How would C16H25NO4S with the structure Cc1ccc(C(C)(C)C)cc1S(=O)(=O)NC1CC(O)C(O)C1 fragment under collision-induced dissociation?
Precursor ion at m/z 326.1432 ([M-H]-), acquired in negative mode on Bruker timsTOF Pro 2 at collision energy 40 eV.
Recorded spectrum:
mz	Intensity	ion
79.982	0.050	H2NO2S-
162.129	0.066
188.144	0.036
211.079	0.073	C11H15O2S-
226.091	1.000	C11H16NO2S-
252.107	0.315	C13H18NO2S-
326.144	0.115	C16H24NO4S-
CCS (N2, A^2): 181.6
